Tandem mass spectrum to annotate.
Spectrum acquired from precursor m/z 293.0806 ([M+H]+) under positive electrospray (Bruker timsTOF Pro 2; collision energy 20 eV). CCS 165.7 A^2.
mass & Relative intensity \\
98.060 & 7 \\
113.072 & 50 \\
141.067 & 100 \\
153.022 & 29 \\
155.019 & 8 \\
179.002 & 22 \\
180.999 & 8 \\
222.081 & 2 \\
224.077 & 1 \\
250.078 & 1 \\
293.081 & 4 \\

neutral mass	292.0727
precursor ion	C13H14ClN4O2+
fragments	179.002 C8H4ClN2O+, 153.022 C7H6ClN2+, 113.072 C5H9N2O+, 98.060 C5H8NO+
formula	C13H13ClN4O2
rdbe	9
groups	lactam, aniline nitrogen, benzene ring, aryl chloride
smiles	CN1CCC(Nc2nc(-c3ccc(Cl)cc3)no2)C1=O
